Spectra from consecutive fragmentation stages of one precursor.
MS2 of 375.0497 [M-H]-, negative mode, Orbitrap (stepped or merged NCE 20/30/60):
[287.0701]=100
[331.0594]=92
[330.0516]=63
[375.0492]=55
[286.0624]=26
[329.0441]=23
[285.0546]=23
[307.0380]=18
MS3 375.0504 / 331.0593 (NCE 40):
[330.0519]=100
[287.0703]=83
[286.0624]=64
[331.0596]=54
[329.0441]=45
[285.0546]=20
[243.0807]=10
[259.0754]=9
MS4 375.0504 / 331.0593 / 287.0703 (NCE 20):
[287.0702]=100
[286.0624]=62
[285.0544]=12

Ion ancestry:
C21H11O7-, minus CO2 gives C20H11O5-, minus CO2 gives C19H11O3-
{"formula": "C21H12O7", "class": "Benzopyrans / 1-benzopyrans", "smiles": "O=C(O)c1ccc2c(c1)C(=O)OC21c2ccc(O)cc2Oc2cc(O)ccc21", "name": "5-Carboxyfluorescein"}
